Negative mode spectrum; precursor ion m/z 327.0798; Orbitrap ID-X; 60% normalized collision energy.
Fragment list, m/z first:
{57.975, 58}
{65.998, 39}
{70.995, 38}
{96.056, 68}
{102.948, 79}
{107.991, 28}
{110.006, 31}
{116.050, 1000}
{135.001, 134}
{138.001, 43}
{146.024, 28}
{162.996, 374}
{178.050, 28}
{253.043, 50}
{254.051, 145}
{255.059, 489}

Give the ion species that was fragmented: [M-H]-. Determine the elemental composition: C17H16N2O3S. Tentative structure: CCOC(=O)c1sc2nc(Cc3ccccc3)[nH]c(=O)c2c1C.
